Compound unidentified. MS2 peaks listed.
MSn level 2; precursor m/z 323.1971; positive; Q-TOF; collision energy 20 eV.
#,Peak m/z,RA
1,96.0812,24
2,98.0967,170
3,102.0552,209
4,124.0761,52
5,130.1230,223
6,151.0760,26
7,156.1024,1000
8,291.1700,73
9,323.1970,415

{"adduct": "[M+H]+", "formula": "C17H26N2O4", "smiles": "COc1cc(CCNC(=O)N2CCCC(OC)CC2)ccc1O"}
